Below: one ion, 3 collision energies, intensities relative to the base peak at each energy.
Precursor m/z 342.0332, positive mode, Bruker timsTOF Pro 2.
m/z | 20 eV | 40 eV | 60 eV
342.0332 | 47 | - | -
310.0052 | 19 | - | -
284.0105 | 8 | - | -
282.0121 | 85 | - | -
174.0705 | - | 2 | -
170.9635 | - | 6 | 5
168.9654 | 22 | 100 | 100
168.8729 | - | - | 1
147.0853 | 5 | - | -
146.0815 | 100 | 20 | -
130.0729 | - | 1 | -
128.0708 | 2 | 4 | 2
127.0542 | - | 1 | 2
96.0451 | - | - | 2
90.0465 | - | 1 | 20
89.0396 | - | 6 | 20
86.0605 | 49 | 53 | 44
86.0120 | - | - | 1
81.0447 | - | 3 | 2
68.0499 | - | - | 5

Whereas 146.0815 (C6H12NO3+) is the most intense fragment under gentle conditions, 168.9654 (C7H6Br+) prevails under harsh ones.
{"adduct": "[M+H]+", "fragments": "310.0052 C13H13BrNO3+; 282.0121 C12H13BrNO2+; 168.9654 C7H6Br+; 146.0815 C6H12NO3+; 90.0465 C7H6+; 89.0396 C7H5+; 86.0605 C4H8NO+", "formula": "C14H16BrNO4", "smiles": "COC(=O)C1CC(O)CN1C(=O)Cc1cccc(Br)c1"}
